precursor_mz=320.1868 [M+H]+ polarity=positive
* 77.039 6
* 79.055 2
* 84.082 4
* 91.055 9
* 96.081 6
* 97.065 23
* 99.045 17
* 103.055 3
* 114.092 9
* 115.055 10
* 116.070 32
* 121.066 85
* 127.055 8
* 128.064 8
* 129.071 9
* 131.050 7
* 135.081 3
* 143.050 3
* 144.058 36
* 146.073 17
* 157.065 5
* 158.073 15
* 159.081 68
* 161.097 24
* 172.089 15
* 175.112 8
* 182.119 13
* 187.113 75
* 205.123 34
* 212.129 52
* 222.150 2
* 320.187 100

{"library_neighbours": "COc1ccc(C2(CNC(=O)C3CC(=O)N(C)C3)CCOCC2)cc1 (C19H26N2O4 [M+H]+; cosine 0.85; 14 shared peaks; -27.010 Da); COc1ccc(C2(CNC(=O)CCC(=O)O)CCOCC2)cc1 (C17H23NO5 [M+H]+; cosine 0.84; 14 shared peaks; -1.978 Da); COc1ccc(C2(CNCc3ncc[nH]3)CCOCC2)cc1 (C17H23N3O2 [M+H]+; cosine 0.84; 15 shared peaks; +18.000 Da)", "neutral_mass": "319.1784", "candidate_formulas": "C18H25NO4 (+3.7 ppm), C8H23F2N7O4 (+4.9 ppm), C15H27ClFN3O (-9.9 ppm); 21 CHNOPSFCl formulas within 10 ppm", "formula": "C18H25NO4", "smiles": "COc1ccc(C2(CNC(=O)C3CCOC3)CCOCC2)cc1", "instrument": "Bruker timsTOF Pro 2", "collision_energy": "20/40/60 eV combined"}
